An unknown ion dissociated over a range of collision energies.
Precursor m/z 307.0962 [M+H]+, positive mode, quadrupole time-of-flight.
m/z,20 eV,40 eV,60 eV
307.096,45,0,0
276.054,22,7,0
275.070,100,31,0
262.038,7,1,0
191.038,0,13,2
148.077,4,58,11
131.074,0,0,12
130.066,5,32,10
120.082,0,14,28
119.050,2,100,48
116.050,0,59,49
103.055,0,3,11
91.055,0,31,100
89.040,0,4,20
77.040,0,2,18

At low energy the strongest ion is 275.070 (C13H12ClN4O+), but at high energy 91.055 (C7H7+) outgrows it.
1. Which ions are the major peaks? 276.054 C13H11ClN3O2+; 275.070 C13H12ClN4O+; 148.077 C9H10NO+; 131.074 C9H9N+; 130.066 C9H8N+; 120.082 C8H10N+; 119.050 C8H7O+; 116.050 C8H6N+
2. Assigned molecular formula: C14H15ClN4O2
3. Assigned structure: COc1ncc(Cl)c(NCc2cccc(C(=O)NC)c2)n1
